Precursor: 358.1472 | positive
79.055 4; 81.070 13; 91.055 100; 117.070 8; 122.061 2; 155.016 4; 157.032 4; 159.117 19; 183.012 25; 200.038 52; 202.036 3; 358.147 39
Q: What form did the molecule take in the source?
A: [M+H]+
Q: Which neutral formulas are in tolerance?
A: C20H23NO3S (+0.2 ppm), C12H22ClF6N3 (-2.0 ppm), C13H20FN7O2S (+4.5 ppm), C16H23NO8 (-6.8 ppm), C12H19F4N5O3 (-6.9 ppm); 65 CHNOPSFCl formulas within 10 ppm
Q: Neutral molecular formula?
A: C20H23NO3S
Q: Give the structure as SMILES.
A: CS(=O)(=O)c1cccc(C(=O)NCC2(c3ccccc3)CCCC2)c1
Q: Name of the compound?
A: 3-methanesulfonyl-N-[(1-phenylcyclopentyl)methyl]benzamide
Q: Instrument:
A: Bruker timsTOF Pro 2
Q: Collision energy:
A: 20/40/60 eV combined
Q: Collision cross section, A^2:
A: 187.4
